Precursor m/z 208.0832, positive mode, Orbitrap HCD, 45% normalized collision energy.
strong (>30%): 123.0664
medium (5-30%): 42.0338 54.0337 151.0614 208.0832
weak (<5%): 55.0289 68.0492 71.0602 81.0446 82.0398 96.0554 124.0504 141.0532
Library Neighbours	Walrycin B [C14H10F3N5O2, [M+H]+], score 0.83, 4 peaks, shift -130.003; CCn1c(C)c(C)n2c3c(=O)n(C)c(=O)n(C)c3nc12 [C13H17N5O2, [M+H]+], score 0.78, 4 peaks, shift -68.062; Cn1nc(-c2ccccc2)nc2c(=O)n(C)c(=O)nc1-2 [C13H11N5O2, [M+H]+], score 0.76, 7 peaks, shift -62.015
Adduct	[M+H]+
Formula	C8H9N5O2
Class	Organoheterocyclic compounds > Diazines > Pyrimidines and pyrimidine derivatives
Name	3-Methyltoxoflavin
Smiles	Cc1nc2c(=O)n(C)c(=O)nc-2n(C)n1
